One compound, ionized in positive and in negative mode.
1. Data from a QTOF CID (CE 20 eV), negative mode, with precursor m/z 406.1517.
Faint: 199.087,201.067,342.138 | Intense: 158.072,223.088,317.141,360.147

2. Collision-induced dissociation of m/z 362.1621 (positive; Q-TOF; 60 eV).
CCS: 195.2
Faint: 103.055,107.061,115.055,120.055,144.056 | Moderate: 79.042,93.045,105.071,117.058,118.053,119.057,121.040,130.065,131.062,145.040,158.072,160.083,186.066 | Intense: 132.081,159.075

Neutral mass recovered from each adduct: 361.1535 from 406.1517 as [M+HCOO]-; 361.1548 from 362.1621 as [M+H]+.
1. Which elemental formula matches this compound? C20H19N5O2
2. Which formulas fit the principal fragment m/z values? from the [M+H]+ precursor, 145.040 C8H5N2O+; 132.081 C9H10N+; 130.065 C9H8N+; 118.053 C7H6N2+; 79.042 C5H5N+
3. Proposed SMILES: c1ccc2c(c1)C(C(N)=O)N(C(=O)c1cnn(-c3ccncc3)c1C)CC2
